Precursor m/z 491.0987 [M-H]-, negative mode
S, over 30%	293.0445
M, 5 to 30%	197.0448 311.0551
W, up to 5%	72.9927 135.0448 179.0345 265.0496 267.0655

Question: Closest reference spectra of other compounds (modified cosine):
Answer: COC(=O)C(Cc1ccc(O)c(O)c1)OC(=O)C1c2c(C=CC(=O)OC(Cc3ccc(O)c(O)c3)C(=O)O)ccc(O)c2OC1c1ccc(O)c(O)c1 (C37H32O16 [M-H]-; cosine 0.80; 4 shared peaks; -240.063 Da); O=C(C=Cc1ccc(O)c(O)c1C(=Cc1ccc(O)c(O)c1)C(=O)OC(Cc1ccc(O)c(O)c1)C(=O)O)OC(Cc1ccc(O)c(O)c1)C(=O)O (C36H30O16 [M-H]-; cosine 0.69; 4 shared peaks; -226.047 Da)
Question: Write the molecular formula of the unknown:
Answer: C26H20O10
Question: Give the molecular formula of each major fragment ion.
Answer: 311.0551 C17H11O6-; 293.0445 C17H9O5-; 197.0448 C9H9O5-; 135.0448 C8H7O2-
Question: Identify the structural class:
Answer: Phenylpropanoids and polyketides > 2-arylbenzofuran flavonoids
Question: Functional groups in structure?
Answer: carboxylic acid; ester; phenol; benzene ring; furan
Question: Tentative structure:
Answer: O=C(C=Cc1ccc(O)c2oc(-c3ccc(O)c(O)c3)cc12)OC(Cc1ccc(O)c(O)c1)C(=O)O
Question: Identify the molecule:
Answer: Salvianolic acid C
Question: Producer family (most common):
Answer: Lamiaceae
Question: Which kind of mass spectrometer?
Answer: Orbitrap ID-X
Question: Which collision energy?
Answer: NCE 30
